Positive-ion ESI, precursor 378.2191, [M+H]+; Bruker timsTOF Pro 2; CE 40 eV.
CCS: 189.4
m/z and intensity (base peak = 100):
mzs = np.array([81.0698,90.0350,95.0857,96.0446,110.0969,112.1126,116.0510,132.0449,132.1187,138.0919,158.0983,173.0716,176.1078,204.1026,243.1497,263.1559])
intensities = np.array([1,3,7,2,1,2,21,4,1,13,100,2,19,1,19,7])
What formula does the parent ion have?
C20H29FN3O3+
Assign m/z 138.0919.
C8H12NO+
Top-ranked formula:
C20H28FN3O3
Index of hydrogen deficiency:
8
Annotation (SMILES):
CC1(F)CCCCN(C(=O)NC(C(=O)N2CCOCC2)c2ccccc2)C1
